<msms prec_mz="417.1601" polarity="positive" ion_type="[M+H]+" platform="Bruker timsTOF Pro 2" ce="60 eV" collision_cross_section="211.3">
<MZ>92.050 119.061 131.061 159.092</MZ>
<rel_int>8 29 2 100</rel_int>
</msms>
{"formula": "C20H24N4O4S", "smiles": "Cc1oc(C(=O)NC(C)(C)c2nc3ccccc3[nH]2)cc1S(=O)(=O)N1CCCC1"}
